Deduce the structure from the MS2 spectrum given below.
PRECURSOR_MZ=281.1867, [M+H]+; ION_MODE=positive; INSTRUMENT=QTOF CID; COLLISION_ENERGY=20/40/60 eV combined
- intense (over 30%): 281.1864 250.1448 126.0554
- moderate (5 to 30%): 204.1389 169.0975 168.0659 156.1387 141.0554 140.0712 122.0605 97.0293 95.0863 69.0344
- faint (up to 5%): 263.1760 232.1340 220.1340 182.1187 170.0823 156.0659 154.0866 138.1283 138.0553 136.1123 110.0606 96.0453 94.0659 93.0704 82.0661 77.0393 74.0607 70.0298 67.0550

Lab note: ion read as [M+H]+, so M = 281.1867 - 1.0073 = 280.1794 Da.
Searched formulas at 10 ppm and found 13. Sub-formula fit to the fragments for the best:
C8H24N8OS +0.2 ppm, 40%
C12H25FN2O4 -1.5 ppm, 42%
C15H24N2O3 +2.6 ppm, 82%
C13H26F2N2S +3.4 ppm, 38%
C9H25N6O2P +6.3 ppm, 19%
Formula C15H24N2O3 matches the most product ion signal (+2.6 ppm, 5 rings plus double bonds).
Assign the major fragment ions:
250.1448 C14H20NO3+, loss of methylamine (CH5N)
168.0659 C8H10NO3+, loss of C7H15N
156.1387 C9H18NO+, loss of C6H7NO2
140.0712 C7H10NO2+, loss of C8H15NO
126.0554 C6H8NO2+, loss of C9H17NO
97.0293 C5H5O2+, loss of C10H20N2O
95.0863 C7H11+, loss of C8H14N2O3
Portions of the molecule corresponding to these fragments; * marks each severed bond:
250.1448 *C(=O)C1(C(=O)N2CCOCC(C3CCC3)C2)CC1
156.1387 *N1CCOCC(C2CCC2)C1
126.0554 *C(=O)C1(C(=O)NC)CC1
97.0293 *C(=O)C1(C(*)=O)CC1
Top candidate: 1-(6-cyclobutyl-1,4-oxazepane-4-carbonyl)-N-methylcyclopropane-1-carboxamide, C15H24N2O3, SMILES CNC(=O)C1(C(=O)N2CCOCC(C3CCC3)C2)CC1
